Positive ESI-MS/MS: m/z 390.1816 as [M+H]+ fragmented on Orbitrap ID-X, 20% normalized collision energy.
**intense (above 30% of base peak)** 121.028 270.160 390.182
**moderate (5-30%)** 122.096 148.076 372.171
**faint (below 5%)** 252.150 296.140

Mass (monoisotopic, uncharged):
389.1739
What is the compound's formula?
C23H23N3O3
Q: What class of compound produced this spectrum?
Benzenoids > Benzene and substituted derivatives > Anilides
SMILES:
Cc1ccc(NC(=O)c2cccc(N(C)C)c2)cc1NC(=O)c1ccc(O)cc1
